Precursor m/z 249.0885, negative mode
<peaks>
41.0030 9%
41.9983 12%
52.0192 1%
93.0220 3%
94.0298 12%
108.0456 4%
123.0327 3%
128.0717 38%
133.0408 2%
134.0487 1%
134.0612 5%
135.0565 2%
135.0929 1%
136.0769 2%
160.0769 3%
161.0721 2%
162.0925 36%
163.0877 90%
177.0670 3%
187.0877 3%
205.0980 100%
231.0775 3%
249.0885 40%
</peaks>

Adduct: [M-H]-
Formula: C12H14N2O4
Fragments: 205.0980 C11H13N2O2-; 177.0670 C9H9N2O2-; 163.0877 C9H11N2O-; 128.0717 C6H10NO2-; 108.0456 C6H6NO-; 94.0298 C5H4NO-; 41.9983 CNO-; 41.0030 C2HO-
Neutral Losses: CO2 (carbon dioxide) to 205.0980
Diagnostic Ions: 41.9983 = cyanate
Smiles: c1[nH]c(=O)ccc1C(=O)N1CCCCC1C(=O)O
Instrument: Orbitrap ID-X, MSn scans merged into one pseudo-MS2
Collision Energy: NCE 20/30/40/60 merged
